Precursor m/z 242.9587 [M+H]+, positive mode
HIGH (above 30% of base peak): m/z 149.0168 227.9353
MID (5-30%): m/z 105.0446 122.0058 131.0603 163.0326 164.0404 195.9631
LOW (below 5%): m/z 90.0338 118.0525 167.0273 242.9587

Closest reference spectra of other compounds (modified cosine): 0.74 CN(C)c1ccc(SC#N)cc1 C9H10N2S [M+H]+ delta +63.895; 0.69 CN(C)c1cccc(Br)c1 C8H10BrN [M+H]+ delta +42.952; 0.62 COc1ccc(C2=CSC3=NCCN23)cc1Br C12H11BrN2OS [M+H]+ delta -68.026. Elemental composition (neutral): C8H7BrN2S. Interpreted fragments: 227.9353 C7H5BrN2S+, 195.9631 C7H5BrN2+, 149.0168 C7H5N2S+. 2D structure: c12ccc(Br)cc1[nH]c(SC)n2. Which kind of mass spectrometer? Orbitrap ID-X. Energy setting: 60% (normalized).
